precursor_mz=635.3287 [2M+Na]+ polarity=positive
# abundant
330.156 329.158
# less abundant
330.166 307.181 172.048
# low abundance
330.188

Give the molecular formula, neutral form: C15H22N4O3
Structure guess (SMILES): Cc1cc(NC(=O)N2CC(C)OC3(CCOC3)C2)nnc1C
Name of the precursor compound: N-(5,6-dimethylpyridazin-3-yl)-7-methyl-2,6-dioxa-9-azaspiro[4.5]decane-9-carboxamide
Instrument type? Bruker timsTOF Pro 2
Collision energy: 40 eV
Collision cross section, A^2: 250.4
